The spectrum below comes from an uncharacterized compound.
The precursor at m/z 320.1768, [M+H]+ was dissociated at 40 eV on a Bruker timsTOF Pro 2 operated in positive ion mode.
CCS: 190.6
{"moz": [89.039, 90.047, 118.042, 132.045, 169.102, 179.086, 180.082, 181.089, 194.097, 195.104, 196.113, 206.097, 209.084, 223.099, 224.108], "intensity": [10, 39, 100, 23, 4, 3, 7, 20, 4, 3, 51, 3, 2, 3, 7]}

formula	C20H21N3O
rdbe	12
smiles	c1ccc(NC(=O)c2ccc(Cn3nc(C)cc3C)cc2)cc1C
